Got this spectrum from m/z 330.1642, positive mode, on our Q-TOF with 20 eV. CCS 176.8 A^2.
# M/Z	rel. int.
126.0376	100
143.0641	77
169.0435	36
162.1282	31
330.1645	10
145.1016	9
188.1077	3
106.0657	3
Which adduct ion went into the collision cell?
[M+H]+
Molecular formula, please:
C18H23N3OS
Report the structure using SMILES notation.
Cc1csc(C(C)NC(=O)NC2(c3ccccc3)CC2(C)C)n1
